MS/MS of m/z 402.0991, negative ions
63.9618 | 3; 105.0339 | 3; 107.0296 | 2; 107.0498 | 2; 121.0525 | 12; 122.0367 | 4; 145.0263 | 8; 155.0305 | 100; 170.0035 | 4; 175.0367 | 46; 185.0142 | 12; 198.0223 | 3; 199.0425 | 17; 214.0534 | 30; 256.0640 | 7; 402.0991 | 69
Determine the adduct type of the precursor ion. [M-H]-. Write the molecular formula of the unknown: C18H20F3NO4S. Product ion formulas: 256.0640 C11H14NO4S-; 214.0534 C9H12NO3S-; 199.0425 C9H11O3S-; 185.0142 C7H7NO3S-; 145.0263 C7H4F3-. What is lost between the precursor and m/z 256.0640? C7H5F3. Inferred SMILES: CCOc1ccc(S(=O)(=O)NCC(O)c2ccc(C(F)(F)F)cc2)cc1C. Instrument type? Orbitrap ID-X. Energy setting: merged NCE 20/45/60.
